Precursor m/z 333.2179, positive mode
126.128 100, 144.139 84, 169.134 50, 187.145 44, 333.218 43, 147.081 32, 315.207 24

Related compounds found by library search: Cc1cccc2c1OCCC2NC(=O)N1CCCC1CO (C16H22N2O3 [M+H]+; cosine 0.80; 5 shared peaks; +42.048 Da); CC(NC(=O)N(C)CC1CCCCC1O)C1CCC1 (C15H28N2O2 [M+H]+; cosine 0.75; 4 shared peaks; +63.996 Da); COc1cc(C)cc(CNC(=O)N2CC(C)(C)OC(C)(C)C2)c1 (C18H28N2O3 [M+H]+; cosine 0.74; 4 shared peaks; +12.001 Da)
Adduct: [M+H]+
Provide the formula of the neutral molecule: C19H28N2O3
Detected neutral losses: H2O (water) to 315.207
Which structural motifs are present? methoxy; urea; benzene ring; morpholine
SMILES: COc1cccc2c1CCC2NC(=O)N1CC(C)(C)OC(C)(C)C1
What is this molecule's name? N-(4-methoxy-2,3-dihydro-1H-inden-1-yl)-2,2,6,6-tetramethylmorpholine-4-carboxamide
MS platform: Bruker timsTOF Pro 2
Which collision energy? 20 eV
Collision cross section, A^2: 183.7
